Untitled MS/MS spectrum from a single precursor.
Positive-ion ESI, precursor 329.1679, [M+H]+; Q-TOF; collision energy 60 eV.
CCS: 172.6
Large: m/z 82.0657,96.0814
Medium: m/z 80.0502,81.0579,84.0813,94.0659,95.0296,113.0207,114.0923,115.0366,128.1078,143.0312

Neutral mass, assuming [M+H]+: 329.1679 - 1.0073 = 328.1606 Da.
Formula: C16H22F2N2O3, +2.4 ppm, RDBE 6 (one of 42 candidates at 10 ppm).
How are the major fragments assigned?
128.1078 C7H14NO+, loss of C9H9F2NO2
114.0923 C6H12NO+, loss of C10H11F2NO2
96.0814 C6H10N+, loss of C10H13F2NO3
82.0657 C5H8N+, loss of C11H15F2NO3
81.0579 C5H7N+, loss of C11H16F2NO3
Give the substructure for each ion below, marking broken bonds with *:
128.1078 *CC1CC(OC)CN1C
114.0923 *C1CC(OC)CN1C
96.0814 *CC1CC(*)CN1C
82.0657 *C1CC(*)N(C)C1
We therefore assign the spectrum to O(CC(=O)N(C)CC1CC(OC)CN1C)c1ccc(F)cc1F, a compound of formula C16H22F2N2O3.
